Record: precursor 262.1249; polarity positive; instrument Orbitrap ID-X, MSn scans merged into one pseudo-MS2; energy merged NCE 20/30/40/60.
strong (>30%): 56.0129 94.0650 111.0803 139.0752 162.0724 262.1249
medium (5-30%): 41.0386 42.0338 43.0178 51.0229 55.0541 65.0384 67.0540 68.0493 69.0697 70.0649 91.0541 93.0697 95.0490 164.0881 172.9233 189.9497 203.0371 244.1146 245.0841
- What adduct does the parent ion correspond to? [M+H]+
- exact_mass_neutral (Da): 261.1176
- What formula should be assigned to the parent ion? C12H18F2NO3+
- Label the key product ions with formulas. 164.0881 C7H12F2NO+, 162.0724 C7H10F2NO+, 139.0752 C8H11O2+, 111.0803 C7H11O+, 94.0650 C6H8N+, 67.0540 C5H7+, 56.0129 C2H2NO+, 55.0541 C4H7+
- Propose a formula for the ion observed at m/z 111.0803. C7H11O+
- Product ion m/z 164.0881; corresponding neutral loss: C5H6O2
- Formula: C12H17F2NO3
- Ring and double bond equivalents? 4
- Which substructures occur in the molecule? amide
- Please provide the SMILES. CC1(C)OCC2CC21C(=O)N1CC(OC(F)F)C1
